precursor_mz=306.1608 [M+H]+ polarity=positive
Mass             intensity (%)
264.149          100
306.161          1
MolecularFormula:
C19H19N3O
Main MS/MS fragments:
264.149 C17H18N3+
Give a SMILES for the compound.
CC(=O)Nc1nc2c(c(-c3ccccc3)c1C#N)CCCCC2
Instrument:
Orbitrap ID-X
Which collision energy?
NCE 45%
